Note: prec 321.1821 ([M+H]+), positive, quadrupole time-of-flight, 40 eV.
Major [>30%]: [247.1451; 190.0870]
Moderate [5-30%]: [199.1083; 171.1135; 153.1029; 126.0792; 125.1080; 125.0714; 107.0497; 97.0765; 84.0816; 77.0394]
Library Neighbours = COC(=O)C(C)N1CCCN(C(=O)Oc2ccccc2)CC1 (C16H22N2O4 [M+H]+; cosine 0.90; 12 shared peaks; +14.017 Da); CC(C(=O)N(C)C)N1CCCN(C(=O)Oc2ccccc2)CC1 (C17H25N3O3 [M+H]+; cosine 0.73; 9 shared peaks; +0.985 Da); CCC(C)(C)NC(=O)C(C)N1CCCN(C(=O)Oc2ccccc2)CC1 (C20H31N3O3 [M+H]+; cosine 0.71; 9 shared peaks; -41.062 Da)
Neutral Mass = 320.1736
Candidate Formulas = C17H30ClFS (+2.3 ppm), C17H24N2O4 (+3.8 ppm), C12H25ClN6O2 (+6.5 ppm), C12H24F4N2O3 (+7.9 ppm); 29 CHNOPSFCl formulas within 10 ppm
Formula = C17H24N2O4
Fragments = 247.1451 C14H19N2O2+; 199.1083 C9H15N2O3+; 190.0870 C11H12NO2+; 171.1135 C8H15N2O2+; 153.1029 C8H13N2O+; 107.0497 C7H7O+; 97.0765 C5H9N2+; 77.0394 C6H5+
Rdbe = 7
Groups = ester, tertiary amine, carbamate, benzene ring
Smiles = CCOC(=O)C(C)N1CCCN(C(=O)Oc2ccccc2)CC1
